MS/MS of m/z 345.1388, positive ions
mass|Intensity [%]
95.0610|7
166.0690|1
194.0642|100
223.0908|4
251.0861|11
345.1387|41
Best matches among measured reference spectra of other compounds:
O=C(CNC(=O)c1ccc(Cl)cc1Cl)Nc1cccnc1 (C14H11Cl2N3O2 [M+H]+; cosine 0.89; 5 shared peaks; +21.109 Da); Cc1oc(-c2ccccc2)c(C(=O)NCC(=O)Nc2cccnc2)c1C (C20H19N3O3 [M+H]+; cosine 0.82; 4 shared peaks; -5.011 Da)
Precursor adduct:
[M+H]+
Monoisotopic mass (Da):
344.1307
Which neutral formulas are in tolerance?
C17H20N4O2S (+2.4 ppm), C16H25ClN2O2S (-2.9 ppm), C14H26F2O3S2 (+6.9 ppm), C17H17FN4O3 (+8.9 ppm); 72 CHNOPSFCl formulas within 10 ppm
Formula:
C17H20N4O2S
Determine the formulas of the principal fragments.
251.0861 C12H15N2O2S+, 223.0908 C11H15N2OS+, 194.0642 C10H12NOS+, 95.0610 C5H7N2+
What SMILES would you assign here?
Cc1nc(C2CCCC2)sc1C(=O)NCC(=O)Nc1cccnc1
What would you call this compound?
2-[(2-cyclopentyl-4-methyl-1,3-thiazol-5-yl)formamido]-N-(pyridin-3-yl)acetamide
Instrument:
Bruker timsTOF Pro 2
Which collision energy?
20 eV
CCS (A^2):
195.6
